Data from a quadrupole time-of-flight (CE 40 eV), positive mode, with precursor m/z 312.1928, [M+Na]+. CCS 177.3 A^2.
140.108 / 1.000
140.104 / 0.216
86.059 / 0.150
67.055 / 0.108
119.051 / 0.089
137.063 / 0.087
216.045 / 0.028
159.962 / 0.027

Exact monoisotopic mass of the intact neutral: 289.2042
Formulas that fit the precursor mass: C13H28ClN5 (+0.9 ppm), C18H27NO2 (-2.1 ppm), C11H27N7S (-4.4 ppm); 7 CHNOPSFCl formulas within 10 ppm
What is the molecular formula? C18H27NO2
Which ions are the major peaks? 140.108 C8H14NO+, 137.063 C8H9O2+, 67.055 C5H7+
Propose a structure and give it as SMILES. c1cccc(C)c1C1(CNC(=O)CC(C)C)CCOCC1
Molecule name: 3-methyl-N-{[4-(2-methylphenyl)oxan-4-yl]methyl}butanamide
